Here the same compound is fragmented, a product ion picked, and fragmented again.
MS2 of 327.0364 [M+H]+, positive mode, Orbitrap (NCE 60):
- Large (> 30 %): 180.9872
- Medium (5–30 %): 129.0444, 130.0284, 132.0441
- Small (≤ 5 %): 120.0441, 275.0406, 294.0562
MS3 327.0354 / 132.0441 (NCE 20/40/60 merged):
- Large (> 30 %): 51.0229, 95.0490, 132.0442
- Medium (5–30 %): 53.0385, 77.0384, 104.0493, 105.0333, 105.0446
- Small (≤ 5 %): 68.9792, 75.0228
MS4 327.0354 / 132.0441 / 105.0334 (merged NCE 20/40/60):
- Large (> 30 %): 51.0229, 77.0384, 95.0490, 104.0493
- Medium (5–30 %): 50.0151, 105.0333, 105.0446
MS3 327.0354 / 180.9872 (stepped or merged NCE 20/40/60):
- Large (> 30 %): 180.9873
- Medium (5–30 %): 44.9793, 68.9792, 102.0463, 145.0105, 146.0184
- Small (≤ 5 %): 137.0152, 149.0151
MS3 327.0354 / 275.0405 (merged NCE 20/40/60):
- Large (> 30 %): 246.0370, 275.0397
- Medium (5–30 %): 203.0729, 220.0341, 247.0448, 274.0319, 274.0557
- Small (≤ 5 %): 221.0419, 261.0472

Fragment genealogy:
C17H12ClN2OS+, minus C8H6N2O gives C9H6ClS+
{"formula": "C17H11ClN2OS", "smiles": "O=c1nc(Cc2csc3ccc(Cl)cc23)[nH]c2ccccc12"}
